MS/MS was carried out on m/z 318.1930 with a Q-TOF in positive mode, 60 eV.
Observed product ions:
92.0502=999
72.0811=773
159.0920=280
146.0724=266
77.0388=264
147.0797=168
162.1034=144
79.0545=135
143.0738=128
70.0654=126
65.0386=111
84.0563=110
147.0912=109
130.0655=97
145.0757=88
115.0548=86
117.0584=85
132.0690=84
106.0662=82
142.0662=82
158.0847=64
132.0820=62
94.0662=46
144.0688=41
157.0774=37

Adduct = [M+H]+
Neutral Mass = 317.1852
Precursor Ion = C16H24N5O2+
Fragments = 162.1034 C9H12N3+, 159.0920 C10H11N2+, 147.0912 C9H11N2+, 143.0738 C10H9N+, 84.0563 C3H6N3+, 77.0388 C6H5+, 72.0811 C4H10N+, 70.0654 C4H8N+
Diagnostic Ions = 77.0388 = phenyl
Formula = C16H23N5O2
Rdbe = 8
Groups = amide; tertiary amine; urea; benzene ring; indole
Smiles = CNC(=O)NCC(=O)Nc1ccc2ccn(CCN(C)C)c2c1
